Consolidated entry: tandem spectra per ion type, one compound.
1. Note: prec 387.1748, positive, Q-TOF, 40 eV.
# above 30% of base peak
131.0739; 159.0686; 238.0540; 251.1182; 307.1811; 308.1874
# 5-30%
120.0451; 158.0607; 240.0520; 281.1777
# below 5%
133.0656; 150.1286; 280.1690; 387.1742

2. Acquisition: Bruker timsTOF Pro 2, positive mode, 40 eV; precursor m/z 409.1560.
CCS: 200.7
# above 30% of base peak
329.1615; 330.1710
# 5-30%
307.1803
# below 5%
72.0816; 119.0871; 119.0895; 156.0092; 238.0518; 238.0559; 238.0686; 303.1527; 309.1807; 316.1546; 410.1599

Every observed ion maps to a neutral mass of 386.1675 from 387.1748 as [M+H]+; 386.1668 from 409.1560 as [M+Na]+.
Formula: C21H26N2O3S
Fragments: from the [M+Na]+ precursor, 330.1710 C20H23N2NaO+, 329.1615 C20H22N2NaO+, 307.1803 C20H23N2O+, 119.0871 C9H11+
Smiles: CCCCN(C(=O)c1ccc2c(c1)CCCN2S(C)(=O)=O)c1ccccc1
Name: N-butyl-1-methanesulfonyl-N-phenyl-1,2,3,4-tetrahydroquinoline-6-carboxamide
